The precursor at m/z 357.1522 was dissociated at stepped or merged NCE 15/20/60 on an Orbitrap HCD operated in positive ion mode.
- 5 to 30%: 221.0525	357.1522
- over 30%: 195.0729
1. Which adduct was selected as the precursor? [M+H]+
2. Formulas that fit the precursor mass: C19H18F2N4O (+0.2 ppm), C21H22ClFN2 (-1.8 ppm), C11H22F2N6O3S (+2.0 ppm), C11H25N4O7P (-3.3 ppm); 38 CHNOPSFCl formulas within 5 ppm
3. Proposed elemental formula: C19H18F2N4O
4. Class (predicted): Haloquinolines
5. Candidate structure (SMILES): Cc1cc(NC(=O)Nc2ccc(N(C)C)cc2)c2cc(F)cc(F)c2n1
